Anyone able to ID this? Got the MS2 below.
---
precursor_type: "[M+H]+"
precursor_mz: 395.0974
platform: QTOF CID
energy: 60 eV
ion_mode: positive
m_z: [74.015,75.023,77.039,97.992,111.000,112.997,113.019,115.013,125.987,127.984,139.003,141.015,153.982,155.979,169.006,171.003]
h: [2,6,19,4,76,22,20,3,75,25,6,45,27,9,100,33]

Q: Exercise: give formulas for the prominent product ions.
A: 141.015 C7H3F2O+; 113.019 C6H3F2+; 77.039 C6H5+; 75.023 C6H3+
Q: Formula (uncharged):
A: C19H17ClF2N2O3
Q: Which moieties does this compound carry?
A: amide, methoxy, benzene ring, piperazine, aryl fluoride, aryl chloride
Q: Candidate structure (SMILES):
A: COc1ccc(Cl)cc1C(=O)N1CCN(C(=O)c2ccc(F)cc2F)CC1
